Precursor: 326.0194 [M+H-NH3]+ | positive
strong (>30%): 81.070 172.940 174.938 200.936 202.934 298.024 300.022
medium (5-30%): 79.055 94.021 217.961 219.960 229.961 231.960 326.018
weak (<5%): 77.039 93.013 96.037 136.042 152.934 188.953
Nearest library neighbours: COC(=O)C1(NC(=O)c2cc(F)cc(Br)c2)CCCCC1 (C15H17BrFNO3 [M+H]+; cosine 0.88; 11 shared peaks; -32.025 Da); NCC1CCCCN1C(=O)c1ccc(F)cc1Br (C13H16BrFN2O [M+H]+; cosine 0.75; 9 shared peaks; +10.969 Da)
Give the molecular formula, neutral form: C14H16BrFN2O2
Give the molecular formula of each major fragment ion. 298.024 C13H14BrFNO+, 229.961 C8H6BrFNO+, 217.961 C7H6BrFNO+, 200.936 C7H3BrFO+, 172.940 C6H3BrF+, 94.021 C6H3F+, 81.070 C6H9+, 79.055 C6H7+
Which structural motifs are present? amide; benzene ring; aryl fluoride; aryl bromide
Output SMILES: NC(=O)C1(CNC(=O)c2cc(F)cc(Br)c2)CCCC1
Which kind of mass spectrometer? Bruker timsTOF Pro 2
Which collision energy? 20/40/60 eV combined
CCS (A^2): 165.5
